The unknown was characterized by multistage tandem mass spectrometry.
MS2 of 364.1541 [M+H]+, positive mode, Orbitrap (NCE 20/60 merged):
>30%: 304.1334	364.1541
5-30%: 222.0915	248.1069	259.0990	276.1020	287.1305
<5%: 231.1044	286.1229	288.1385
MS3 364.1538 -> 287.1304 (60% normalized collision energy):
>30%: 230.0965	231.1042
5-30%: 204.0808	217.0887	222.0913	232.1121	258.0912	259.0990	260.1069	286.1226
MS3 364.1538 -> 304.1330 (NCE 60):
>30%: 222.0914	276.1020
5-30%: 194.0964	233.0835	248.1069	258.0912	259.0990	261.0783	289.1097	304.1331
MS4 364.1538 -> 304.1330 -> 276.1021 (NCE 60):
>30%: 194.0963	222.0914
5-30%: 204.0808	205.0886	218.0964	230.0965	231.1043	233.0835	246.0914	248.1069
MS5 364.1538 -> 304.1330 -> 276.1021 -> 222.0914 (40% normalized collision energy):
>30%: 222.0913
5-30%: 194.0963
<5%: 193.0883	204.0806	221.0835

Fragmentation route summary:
C22H22NO4+ -(C2H5O3)-> C20H17NO+
C22H22NO4+ -(C2H4O2)-> C20H18NO2+ -(C2H4)-> C18H14NO2+ -(C3H2O)-> C15H12NO+
{"formula": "C22H21NO4", "smiles": "COC(=O)C(O)c1c(C)nc2ccccc2c1-c1ccc2c(c1)CCCO2"}
